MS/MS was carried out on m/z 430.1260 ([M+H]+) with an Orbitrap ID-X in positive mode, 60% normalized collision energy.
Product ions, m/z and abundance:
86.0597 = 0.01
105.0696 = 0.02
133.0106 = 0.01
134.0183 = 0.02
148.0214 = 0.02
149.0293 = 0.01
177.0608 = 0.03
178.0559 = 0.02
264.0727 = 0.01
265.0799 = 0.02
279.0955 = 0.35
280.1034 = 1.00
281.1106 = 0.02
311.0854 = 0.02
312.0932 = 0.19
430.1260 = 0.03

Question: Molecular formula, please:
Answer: C21H23N3O3S2
Question: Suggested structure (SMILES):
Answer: Cc1ccc(Nc2nc(-c3ccc(S(=O)(=O)N4CCOCC4)cc3)cs2)cc1C
Question: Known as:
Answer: N-(3,4-dimethylphenyl)-4-[4-(4-morpholinylsulfonyl)phenyl]-1,3-thiazol-2-amine
